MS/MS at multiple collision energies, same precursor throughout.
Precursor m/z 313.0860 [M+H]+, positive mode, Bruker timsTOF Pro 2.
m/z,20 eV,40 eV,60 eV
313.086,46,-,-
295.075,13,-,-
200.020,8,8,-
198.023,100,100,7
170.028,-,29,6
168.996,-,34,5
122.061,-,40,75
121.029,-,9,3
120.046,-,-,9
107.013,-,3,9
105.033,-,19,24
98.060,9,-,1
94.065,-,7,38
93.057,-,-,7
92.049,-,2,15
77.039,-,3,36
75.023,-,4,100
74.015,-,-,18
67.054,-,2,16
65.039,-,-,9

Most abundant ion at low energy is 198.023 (C8H8NO3S+); at high energy it is 75.023 (C6H3+).
Q: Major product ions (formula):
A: 295.075 C13H15N2O4S+, 198.023 C8H8NO3S+, 170.028 C7H8NO2S+, 168.996 C7H5O3S+, 105.033 C7H5O+, 92.049 C6H6N+, 77.039 C6H5+, 75.023 C6H3+
Q: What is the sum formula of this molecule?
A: C13H16N2O5S
Q: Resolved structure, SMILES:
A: CNS(=O)(=O)c1cccc(C(=O)N2CCC(C(=O)O)C2)c1
Q: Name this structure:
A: 1-[3-(methylsulfamoyl)benzoyl]pyrrolidine-3-carboxylic acid
